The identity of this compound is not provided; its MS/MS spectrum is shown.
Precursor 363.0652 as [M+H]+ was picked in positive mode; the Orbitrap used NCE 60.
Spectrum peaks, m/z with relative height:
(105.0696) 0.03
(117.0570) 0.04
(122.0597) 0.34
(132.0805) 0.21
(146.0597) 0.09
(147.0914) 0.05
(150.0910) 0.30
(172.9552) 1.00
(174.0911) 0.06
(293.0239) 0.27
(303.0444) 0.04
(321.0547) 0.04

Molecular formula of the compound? C18H16Cl2N2O2
Please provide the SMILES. c12ccc(NC(=O)c3ccc(Cl)cc3Cl)cc1N(C(C)=O)CCC2
